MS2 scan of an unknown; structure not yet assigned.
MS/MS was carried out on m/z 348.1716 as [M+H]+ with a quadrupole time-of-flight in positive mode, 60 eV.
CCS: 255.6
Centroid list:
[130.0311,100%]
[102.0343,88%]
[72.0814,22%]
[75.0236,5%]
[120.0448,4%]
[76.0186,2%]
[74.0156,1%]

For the [M+H]+ case the neutral comes to 348.1716 - 1.0073 = 347.1643 Da.
Tolerance 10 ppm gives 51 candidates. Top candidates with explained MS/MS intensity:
C18H22FN3O3 -0.6 ppm, 100%
C14H21N9S +0.8 ppm, 100%
C21H21N3O2 +2.7 ppm, 100%
C16H22ClN7 +5.2 ppm, 100%
Fragments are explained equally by C21H21N3O2 and C14H21N9S; identified formula C21H21N3O2 (+2.7 ppm, RDBE 13).
Annotated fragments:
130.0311 C8H4NO+, loss of C13H18N2O
120.0448 C7H6NO+, loss of C14H16N2O
102.0343 C7H4N+, loss of C14H18N2O2
75.0236 C6H3+, loss of C15H19N3O2
72.0814 C4H10N+, loss of C17H12N2O2
Solution: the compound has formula C21H21N3O2 and SMILES N#Cc1cccc(C(=O)NC(Cc2ccccc2)C(=O)N2CCCC2)c1.
